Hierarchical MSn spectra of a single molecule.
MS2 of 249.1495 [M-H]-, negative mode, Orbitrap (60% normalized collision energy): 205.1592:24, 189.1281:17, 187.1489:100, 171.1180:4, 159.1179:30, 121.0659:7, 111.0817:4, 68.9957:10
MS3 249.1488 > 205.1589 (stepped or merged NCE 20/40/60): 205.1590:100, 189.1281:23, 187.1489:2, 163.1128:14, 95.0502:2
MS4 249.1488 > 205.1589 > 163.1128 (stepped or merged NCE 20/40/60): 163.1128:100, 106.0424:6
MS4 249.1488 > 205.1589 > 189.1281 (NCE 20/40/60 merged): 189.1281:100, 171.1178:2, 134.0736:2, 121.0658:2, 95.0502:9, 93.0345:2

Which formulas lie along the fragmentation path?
C15H21O3- -(CO2)-> C14H21O- -(C3H6)-> C11H15O-
C15H21O3- -(CO2)-> C14H21O- -(CH4)-> C13H17O-
FORMULA: C15H22O3
CLASS: Sesquiterpenoids
SMILES: CC1CCC2C(C(=O)O)=CC3(O)CC(C)(C)CC123
